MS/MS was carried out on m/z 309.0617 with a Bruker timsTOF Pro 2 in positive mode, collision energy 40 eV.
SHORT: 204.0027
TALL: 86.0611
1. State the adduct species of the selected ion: [M+H]+
2. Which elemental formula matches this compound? C12H12ClF3N2O2
3. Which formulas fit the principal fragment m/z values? 86.0611 C4H8NO+
4. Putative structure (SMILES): O=C(Nc1ccc(Cl)c(C(F)(F)F)c1)C1COCCN1
